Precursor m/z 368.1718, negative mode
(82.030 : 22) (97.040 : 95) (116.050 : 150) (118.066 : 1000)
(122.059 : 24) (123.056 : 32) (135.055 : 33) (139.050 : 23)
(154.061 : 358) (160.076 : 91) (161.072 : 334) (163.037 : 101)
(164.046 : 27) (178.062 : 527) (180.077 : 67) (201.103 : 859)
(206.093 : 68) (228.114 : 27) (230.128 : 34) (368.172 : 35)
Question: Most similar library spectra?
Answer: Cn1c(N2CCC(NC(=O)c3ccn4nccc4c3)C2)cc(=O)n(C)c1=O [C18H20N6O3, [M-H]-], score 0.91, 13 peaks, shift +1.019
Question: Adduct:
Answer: [M-H]-
Question: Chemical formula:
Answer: C19H23N5O3
Question: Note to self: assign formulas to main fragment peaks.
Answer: 201.103 C12H13N2O-; 178.062 C8H8N3O2-; 118.066 C8H8N-
Question: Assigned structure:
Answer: Cn1c(N2CCC(NC(=O)c3cccnc3C3CC3)C2)cc(=O)n(C)c1=O
Question: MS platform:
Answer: Bruker timsTOF Pro 2
Question: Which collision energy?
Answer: 40 eV
Question: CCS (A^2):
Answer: 205.2
